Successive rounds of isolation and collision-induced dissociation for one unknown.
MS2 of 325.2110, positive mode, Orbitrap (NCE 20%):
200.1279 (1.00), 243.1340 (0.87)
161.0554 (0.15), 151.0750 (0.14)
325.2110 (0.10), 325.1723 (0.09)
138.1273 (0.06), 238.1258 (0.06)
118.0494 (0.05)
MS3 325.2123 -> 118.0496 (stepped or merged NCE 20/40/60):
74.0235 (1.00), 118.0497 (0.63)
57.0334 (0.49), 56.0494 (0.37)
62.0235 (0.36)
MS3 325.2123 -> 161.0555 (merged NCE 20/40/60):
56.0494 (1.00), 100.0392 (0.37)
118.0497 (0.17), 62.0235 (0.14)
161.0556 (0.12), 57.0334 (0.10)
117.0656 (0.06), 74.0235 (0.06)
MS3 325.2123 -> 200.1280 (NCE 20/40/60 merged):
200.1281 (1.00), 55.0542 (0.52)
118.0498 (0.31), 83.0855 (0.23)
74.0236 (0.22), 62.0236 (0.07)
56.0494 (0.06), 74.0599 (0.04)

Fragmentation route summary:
C17H29N2O4+ -(C13H21NO)-> C4H8NO3+
C17H29N2O4+ -(C12H20)-> C5H9N2O4+
C17H29N2O4+ -(C7H11NO)-> C10H18NO3+
How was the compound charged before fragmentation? [M+H]+
Based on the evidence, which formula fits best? C17H28N2O4
Predicted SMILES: O=C(NC1CCCCC1)OCC1CN(C2CCCCC2)C(=O)O1
